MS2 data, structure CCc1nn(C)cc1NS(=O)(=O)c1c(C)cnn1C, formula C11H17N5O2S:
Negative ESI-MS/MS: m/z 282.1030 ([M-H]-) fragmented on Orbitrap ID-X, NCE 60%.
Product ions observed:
>30%:
63.9619 [O2S-]	68.0501	95.0610 [C5H7N2-]
5-30%:
139.0508	159.0228 [C5H7N2O2S-]
<5%:
96.0324
